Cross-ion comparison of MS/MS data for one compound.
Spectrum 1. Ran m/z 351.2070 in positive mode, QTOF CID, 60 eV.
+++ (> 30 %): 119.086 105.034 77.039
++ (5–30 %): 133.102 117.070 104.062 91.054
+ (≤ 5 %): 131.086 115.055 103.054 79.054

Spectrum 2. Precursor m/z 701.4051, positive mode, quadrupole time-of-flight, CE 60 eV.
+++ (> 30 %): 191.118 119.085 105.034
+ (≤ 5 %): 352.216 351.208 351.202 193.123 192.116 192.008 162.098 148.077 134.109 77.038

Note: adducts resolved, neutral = 350.1997 from 351.2070 as [M+H]+; 350.1989 from 701.4051 as [2M+H]+.
Question: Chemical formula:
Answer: C22H26N2O2
Question: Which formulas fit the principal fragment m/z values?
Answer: from the [2M+H]+ precursor, 191.118 C11H15N2O+; 148.077 C9H10NO+; 119.085 C9H11+; 105.034 C7H5O+; 77.038 C6H5+
Question: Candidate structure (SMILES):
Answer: Cc1ccc(CCC(=O)N2CCN(C(=O)c3ccccc3)CC2)c(C)c1
